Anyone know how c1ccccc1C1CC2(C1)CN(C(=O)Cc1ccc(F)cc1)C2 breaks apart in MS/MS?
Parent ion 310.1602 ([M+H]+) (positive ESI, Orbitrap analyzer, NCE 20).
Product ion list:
m/z: 79.0541; 91.0541; 109.0447; 115.0541; 129.0697; 154.0661; 157.1010; 174.1277; 310.1599
Intensity: 22; 140; 73; 26; 265; 38; 299; 120; 1000
assignment: C6H7+; C7H7+; C7H6F+; C9H7+; C10H9+; C8H9FNO+; C12H13+; C12H16N+; C20H21FNO+
